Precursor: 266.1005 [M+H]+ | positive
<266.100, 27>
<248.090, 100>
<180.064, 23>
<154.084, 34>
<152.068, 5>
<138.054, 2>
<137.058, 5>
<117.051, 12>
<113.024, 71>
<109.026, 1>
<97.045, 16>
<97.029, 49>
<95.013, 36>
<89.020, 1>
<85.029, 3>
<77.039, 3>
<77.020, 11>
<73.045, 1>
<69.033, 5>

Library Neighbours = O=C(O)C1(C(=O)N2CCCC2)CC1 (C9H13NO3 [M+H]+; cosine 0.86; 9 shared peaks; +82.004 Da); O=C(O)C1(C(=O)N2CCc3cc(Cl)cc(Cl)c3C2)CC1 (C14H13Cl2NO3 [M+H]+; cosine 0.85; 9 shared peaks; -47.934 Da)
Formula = C11H14F3NO3
Fragments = 248.090 C11H13F3NO2+, 154.084 C6H11F3N+, 113.024 C5H5O3+, 97.029 C5H5O2+, 95.013 C5H3O2+
Smiles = O=C(O)C1(C(=O)N2CCCC(C(F)(F)F)C2)CC1
Name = 1-[3-(trifluoromethyl)piperidine-1-carbonyl]cyclopropane-1-carboxylic acid
Instrument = Bruker timsTOF Pro 2
Collision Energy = 20/40/60 eV combined
Ccs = 149.9
